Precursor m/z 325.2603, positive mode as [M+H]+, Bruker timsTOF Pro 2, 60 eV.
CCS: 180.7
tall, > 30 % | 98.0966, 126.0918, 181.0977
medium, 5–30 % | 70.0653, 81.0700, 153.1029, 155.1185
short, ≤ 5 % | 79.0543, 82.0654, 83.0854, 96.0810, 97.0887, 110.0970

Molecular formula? C17H32N4O2
Top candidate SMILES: CN(C)CC1CCCCN1C(=O)CNC(=O)NC1CCCCC1
